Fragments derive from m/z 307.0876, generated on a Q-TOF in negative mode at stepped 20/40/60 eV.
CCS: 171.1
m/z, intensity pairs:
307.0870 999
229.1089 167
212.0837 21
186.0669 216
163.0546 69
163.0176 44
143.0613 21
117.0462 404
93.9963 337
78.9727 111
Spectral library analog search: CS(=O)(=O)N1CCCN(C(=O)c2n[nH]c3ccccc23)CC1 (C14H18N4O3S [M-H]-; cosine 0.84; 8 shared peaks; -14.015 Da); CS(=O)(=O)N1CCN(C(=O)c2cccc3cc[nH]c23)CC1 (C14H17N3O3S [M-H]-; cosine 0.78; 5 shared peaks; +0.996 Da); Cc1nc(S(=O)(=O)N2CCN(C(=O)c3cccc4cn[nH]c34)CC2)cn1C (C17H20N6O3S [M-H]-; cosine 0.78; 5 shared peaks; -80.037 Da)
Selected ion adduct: [M-H]-
Elemental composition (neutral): C13H16N4O3S
Peak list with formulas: 186.0669 C10H8N3O-, 117.0462 C7H5N2-, 93.9963 CH4NO2S-
Structure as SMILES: CS(=O)(=O)N1CCN(C(=O)c2n[nH]c3ccccc23)CC1
